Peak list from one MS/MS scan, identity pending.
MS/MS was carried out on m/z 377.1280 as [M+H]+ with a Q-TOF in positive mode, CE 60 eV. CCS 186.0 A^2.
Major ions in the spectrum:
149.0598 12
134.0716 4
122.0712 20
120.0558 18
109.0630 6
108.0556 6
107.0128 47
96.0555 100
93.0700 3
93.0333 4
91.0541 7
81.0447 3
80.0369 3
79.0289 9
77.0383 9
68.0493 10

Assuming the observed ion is [M+H]+, M is 377.1280 - 1.0073 = 376.1207 Da.
formula_candidates=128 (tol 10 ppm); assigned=C17H20N4O4S; error=+0.5 ppm; rdbe=10
Key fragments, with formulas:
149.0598 C9H9O2+, loss of C8H12N4O2S
122.0712 C6H8N3+, loss of C11H13NO4S
120.0558 C6H6N3+, loss of C11H15NO4S
107.0128 C6H3O2+, loss of C11H18N4O2S
96.0555 C4H6N3+, loss of C13H15NO4S
Substructure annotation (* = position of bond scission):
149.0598 *c1ccc2c(c1)OCCCO2
96.0555 *N(*)c1ncccn1
All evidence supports C17H20N4O4S with the connectivity n1cccnc1N1CCN(S(=O)(=O)c2ccc3c(c2)OCCCO3)CC1.
